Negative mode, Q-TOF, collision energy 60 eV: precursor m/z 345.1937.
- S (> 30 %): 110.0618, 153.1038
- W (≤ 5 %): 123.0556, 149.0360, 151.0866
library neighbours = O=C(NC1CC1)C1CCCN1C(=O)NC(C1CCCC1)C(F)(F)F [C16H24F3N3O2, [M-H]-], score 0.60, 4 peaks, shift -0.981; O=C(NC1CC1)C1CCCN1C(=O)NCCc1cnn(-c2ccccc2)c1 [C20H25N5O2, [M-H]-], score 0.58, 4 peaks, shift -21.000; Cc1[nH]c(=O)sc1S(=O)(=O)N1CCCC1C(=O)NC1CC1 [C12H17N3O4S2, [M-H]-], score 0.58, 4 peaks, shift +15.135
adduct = [M-H]-
candidate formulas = C18H26N4O3 (+1.4 ppm), C15H30ClF3N2O (+3.2 ppm), C13H27ClN8O (+3.9 ppm), C16H23FN8 (-5.8 ppm); 28 CHNOPSFCl formulas within 10 ppm
formula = C18H26N4O3
fragments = 153.1038 C8H13N2O-, 110.0618 C6H8NO-
smiles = O=C(Nc1cc(C)cnc1OC(C)C)N1CC2CCCC2(C(N)=O)C1
